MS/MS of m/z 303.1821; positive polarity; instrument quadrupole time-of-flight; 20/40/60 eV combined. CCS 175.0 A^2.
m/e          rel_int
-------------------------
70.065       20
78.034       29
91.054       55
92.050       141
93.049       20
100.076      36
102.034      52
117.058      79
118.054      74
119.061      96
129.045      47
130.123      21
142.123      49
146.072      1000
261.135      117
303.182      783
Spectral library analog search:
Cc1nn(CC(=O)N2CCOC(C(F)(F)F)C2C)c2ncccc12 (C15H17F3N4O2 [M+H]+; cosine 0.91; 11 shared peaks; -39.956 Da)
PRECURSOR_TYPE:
[M+H]+
neutral_monoisotopic_mass:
302.1743
What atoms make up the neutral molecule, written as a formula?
C16H22N4O2
Parent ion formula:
C16H23N4O2+
For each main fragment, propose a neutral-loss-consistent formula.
261.135 C13H17N4O2+, 146.072 C8H8N3+, 92.050 C6H6N+
What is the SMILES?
Cc1nn(CC(=O)N2CCC(OC(C)C)C2)c2ncccc12
